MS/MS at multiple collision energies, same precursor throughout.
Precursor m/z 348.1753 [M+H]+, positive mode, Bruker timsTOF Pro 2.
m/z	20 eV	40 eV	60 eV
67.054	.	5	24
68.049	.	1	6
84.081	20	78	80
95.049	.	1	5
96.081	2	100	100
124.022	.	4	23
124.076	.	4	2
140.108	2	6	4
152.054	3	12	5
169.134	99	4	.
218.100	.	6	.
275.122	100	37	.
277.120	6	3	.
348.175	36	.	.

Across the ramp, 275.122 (C15H19N2OS+) is the base peak at the low end and 96.081 (C6H10N+) at the high end.
Empirical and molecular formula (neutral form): C18H25N3O2S. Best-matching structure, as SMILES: CCNC(=O)C1(NCC(=O)N2CCSc3ccccc32)CCCC1.
